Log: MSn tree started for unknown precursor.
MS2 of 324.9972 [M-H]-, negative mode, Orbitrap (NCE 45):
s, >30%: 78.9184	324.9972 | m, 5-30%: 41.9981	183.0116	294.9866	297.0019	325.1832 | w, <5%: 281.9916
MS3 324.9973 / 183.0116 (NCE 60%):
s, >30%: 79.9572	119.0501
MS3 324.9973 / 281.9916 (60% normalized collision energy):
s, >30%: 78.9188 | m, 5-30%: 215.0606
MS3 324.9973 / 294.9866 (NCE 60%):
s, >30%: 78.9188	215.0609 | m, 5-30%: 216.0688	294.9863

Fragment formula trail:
C16H10BrN2O-, minus CHNO gives C15H9BrN-
C16H10BrN2O-, minus CH2O gives C15H8BrN2-
{"formula": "C16H11BrN2O", "class": "Benzazepines", "smiles": "O=C1Cc2c([nH]c3ccc(Br)cc23)-c2ccccc2N1", "name": "kenpaullone"}
